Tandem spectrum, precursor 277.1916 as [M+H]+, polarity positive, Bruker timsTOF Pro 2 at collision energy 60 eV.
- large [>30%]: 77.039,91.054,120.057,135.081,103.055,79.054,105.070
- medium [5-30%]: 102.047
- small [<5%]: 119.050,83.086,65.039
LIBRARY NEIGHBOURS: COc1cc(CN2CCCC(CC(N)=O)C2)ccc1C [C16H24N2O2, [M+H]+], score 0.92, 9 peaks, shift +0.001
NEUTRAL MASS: 276.1838
FORMULA: C16H24N2O2
FRAGMENTS: 135.081 C9H11O+, 120.057 C8H8O+, 103.055 C8H7+, 91.054 C7H7+, 77.039 C6H5+
GROUPS: methoxy, urea, benzene ring
SMILES: COc1cc(CNC(=O)NCC2CC2(C)C)ccc1C
